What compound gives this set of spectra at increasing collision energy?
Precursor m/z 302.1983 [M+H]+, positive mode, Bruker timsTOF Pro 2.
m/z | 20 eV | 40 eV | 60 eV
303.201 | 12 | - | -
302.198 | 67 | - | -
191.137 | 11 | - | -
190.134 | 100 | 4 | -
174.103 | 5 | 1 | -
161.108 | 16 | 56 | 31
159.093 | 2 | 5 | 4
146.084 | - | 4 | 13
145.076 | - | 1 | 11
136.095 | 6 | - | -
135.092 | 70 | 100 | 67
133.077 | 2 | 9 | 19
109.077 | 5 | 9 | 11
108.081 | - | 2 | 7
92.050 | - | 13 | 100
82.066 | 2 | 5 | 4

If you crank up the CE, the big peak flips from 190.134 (C11H16N3+) to 92.050 (C6H6N+).
{"formula": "C16H23N5O", "smiles": "CCCc1nc(CN2CCN(c3cc(C)ccn3)CC2)no1"}
